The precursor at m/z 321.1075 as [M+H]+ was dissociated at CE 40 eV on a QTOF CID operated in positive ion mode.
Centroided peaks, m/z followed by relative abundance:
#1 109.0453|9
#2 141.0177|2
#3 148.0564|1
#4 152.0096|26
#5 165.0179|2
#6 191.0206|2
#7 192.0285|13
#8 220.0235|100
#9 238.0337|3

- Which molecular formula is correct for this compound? C16H17FN2O2S
- What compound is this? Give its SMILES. COCC1CCN1C(=O)c1csc(Cc2ccccc2F)n1
